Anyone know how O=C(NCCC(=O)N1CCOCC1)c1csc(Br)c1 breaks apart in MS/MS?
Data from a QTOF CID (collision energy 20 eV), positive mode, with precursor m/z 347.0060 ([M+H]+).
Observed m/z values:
- big peaks (above 30% of base peak): 88.0768 [C4H10NO+] 259.9380 [C8H7BrNO2S+]
- mid-size peaks (5-30%): 142.0892 188.9046 217.9250 347.0072 [C12H16BrN2O3S+]
Collision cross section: 172.5
